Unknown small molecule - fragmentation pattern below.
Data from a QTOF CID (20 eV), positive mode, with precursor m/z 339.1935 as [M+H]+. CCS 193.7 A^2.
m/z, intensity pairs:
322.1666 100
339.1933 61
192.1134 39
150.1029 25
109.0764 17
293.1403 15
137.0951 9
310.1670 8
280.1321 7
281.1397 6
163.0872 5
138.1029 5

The [M+H]+ assignment implies a neutral mass of 339.1935 - 1.0073 = 338.1862 Da.
Mass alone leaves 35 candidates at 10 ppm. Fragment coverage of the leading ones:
C10H24ClFN10 +1.3 ppm, 73%
C18H22N6O +2.1 ppm, 100%
C18H30N2S2 +3.5 ppm, 65%
C10H26N8O3S +4.0 ppm, 70%
C13H22F4N6 +6.0 ppm, 69%
The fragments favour C18H22N6O (+2.1 ppm; RDBE 11).
The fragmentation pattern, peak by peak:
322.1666 C18H20N5O+, loss of ammonia (H3N)
310.1670 C17H20N5O+, loss of CH3N
293.1403 C17H17N4O+, loss of CH6N2
281.1397 C16H17N4O+, loss of C2H6N2
280.1321 C16H16N4O+, loss of C2H7N2
150.1029 C8H12N3+, loss of C10H11N3O
109.0764 C6H9N2+, loss of C12H14N4O
Bond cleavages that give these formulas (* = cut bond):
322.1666 *Cc1ccc(-c2noc(C3CNCC3c3cnn(C)c3C)n2)cc1
310.1670 *c1ccc(-c2noc(C3CNCC3c3cnn(C)c3C)n2)cc1
109.0764 *C(*)c1cnn(C)c1C
Annotated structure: rac-1-(4-{5-[(3R,4S)-4-(1,5-dimethyl-1H-pyrazol-4-yl)pyrrolidin-3-yl]-1,2,4-oxadiazol-3-yl}phenyl)methanamine (C18H22N6O), Cc1c(C2CNCC2c2nc(-c3ccc(CN)cc3)no2)cnn1C
